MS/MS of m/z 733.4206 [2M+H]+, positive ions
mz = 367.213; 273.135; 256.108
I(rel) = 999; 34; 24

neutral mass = 366.2056
formula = C21H26N4O2
precursor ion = C42H53N8O4+
fragments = 367.213 C21H27N4O2+; 273.135 C14H17N4O2+
smiles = O=C(NCCC1=CCCC1)N1CCC(c2nc(-c3ccccc3)no2)CC1
instrument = Bruker timsTOF Pro 2
collision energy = 20 eV
ccs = 270.9
